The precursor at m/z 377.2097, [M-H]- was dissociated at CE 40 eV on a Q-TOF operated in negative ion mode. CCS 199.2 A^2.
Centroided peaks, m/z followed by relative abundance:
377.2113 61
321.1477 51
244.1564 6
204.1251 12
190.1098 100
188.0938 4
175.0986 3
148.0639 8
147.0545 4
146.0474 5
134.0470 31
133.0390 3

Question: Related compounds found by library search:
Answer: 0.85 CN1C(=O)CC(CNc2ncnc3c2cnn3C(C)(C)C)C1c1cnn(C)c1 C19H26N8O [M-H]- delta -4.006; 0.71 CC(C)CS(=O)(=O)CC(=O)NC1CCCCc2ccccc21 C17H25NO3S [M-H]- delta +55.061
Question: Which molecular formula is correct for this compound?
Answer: C21H26N6O
Question: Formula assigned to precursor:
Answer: C21H25N6O-
Question: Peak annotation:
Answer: 321.1477 C17H17N6O-, 244.1564 C13H18N5-, 204.1251 C10H14N5-, 190.1098 C9H12N5-, 188.0938 C9H10N5-, 148.0639 C6H6N5-, 146.0474 C6H4N5-, 134.0470 C5H4N5-
Question: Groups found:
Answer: lactam; benzene ring; pyrazole; pyrimidine
Question: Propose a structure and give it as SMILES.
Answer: CC(C)(C)n1ncc2c(NCC3CC(=O)N(Cc4ccccc4)C3)ncnc21
